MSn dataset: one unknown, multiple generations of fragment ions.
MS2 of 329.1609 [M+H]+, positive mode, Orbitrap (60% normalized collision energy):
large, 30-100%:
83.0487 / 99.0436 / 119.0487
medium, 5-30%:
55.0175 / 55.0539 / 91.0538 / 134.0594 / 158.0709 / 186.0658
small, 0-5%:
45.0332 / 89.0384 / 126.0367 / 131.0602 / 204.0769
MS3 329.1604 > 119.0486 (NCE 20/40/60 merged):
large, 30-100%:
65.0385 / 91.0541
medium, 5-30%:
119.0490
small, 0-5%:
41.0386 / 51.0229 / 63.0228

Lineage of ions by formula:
C17H21N4O3+ -(C9H14N4O2)-> C8H7O+
Which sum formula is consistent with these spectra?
C17H20N4O3
What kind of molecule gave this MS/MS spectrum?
Organoheterocyclic compounds / Piperidines
Assigned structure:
O=C(c1cccc(Cn2cncn2)c1)N1CCC2(CC1)OCCO2
Name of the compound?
8-{3-[(1H-1,2,4-TRIAZOL-1-YL)METHYL]BENZOYL}-1,4-DIOXA-8-AZASPIRO[4.5]DECANE
